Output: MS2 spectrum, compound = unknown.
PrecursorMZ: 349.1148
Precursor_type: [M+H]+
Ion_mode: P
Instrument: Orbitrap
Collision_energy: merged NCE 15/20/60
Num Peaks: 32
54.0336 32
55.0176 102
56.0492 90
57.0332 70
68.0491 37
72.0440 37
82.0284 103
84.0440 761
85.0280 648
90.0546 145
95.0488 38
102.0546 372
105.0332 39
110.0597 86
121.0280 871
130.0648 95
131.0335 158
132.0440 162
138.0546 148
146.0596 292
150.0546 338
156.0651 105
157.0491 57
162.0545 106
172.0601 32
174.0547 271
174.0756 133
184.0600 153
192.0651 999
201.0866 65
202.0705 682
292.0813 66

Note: [M+H]+ assumed; M = 349.1148 - 1.0073 = 348.1075 Da.
Against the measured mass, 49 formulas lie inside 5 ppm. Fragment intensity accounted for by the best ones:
C15H16N4O6 +1.5 ppm, 100%
C12H17FN4O7 -1.7 ppm, 96%
C13H18F2N4O3S +2.2 ppm, 100%
Fragment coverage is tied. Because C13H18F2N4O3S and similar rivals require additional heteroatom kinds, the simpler C15H16N4O6 is chosen (+1.5 ppm; RDBE 10).
Here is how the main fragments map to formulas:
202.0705 C8H12NO5+, loss of C7H5N3O
184.0600 C8H10NO4+, loss of C7H7N3O2
150.0546 C8H8NO2+, loss of C7H9N3O4
131.0335 C5H7O4+, loss of C10H10N4O2
102.0546 C4H8NO2+, loss of C11H9N3O4
85.0280 C4H5O2+, loss of C11H12N4O4
84.0440 C4H6NO+, loss of C11H11N3O5
The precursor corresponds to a C15H16N4O6 species with structure O=C(O)CCC(NC(=O)CCn1nnc2ccccc2c1=O)C(=O)O.
